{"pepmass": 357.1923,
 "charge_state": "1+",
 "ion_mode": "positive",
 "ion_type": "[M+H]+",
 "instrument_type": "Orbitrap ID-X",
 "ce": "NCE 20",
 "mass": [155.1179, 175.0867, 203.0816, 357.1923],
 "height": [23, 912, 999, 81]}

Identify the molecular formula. C19H24N4O3. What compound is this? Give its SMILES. CCn1c(=O)n(CC(=O)N2CCCC3C(=O)N(C)CC32)c2ccccc21.
